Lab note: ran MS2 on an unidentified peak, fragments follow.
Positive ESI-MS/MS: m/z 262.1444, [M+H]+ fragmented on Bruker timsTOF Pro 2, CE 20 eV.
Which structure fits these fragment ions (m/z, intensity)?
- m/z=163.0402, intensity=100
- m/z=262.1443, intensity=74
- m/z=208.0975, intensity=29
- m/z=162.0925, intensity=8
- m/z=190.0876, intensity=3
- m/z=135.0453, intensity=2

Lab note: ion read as [M+H]+, so M = 262.1444 - 1.0073 = 261.1371 Da.
Note: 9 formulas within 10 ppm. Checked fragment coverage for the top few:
C8H19N7OS -0.2 ppm, 94%
C15H19NO3 +2.4 ppm, 100%
C9H20N5O2P +6.4 ppm, 98%
Parsimony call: C15H19NO3 (+2.4 ppm, RDBE 7) beats C9H20N5O2P, which covers the fragments equally but needs more heteroatom kinds.
Which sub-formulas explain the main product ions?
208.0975 C11H14NO3+, loss of C4H6
163.0402 C9H7O3+, loss of C6H13N
162.0925 C10H12NO+, loss of C5H8O2
Substructures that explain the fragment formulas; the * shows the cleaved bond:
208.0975 *N(CC)C(=O)c1cccc(CC(=O)O)c1
163.0402 *C(=O)c1cccc(CC(=O)O)c1
Final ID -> CCN(CC1CC1)C(=O)c1cccc(CC(=O)O)c1 | C15H19NO3
